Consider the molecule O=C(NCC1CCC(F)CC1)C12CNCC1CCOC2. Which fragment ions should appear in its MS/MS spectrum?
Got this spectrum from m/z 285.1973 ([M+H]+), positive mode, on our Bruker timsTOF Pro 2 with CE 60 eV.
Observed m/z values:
#1 77.0398 = 66.2
#2 79.0553 = 89.4
#3 80.0506 = 45.5
#4 82.0663 = 100.0 = C5H8N+
#5 93.0584 = 46.3
#6 94.0661 = 57.7
#7 97.0657 = 94.5 = C6H9O+
#8 126.0923 = 39.7 = C7H12NO+
Ion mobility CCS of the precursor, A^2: 170.3
